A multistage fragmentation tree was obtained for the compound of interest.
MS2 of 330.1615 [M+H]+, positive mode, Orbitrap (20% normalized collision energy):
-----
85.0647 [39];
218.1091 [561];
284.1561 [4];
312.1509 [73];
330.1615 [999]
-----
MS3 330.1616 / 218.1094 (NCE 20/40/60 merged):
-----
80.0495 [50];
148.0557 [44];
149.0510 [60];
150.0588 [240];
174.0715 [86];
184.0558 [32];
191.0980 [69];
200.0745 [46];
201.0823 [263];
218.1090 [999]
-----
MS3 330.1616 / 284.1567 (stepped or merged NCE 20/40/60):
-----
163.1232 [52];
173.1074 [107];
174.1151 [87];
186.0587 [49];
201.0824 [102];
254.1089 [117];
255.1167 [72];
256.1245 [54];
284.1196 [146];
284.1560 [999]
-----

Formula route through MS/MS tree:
C18H21FN3O2+, minus C6H8O2 gives C12H13FN3+
C18H21FN3O2+, minus CH2O2 gives C17H19FN3+
Which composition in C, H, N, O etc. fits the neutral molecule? C18H20FN3O2. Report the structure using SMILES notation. O1CCC(C(=O)Nc2nn(-c3ccc(F)cc3)c3c2CCC3)CC1.
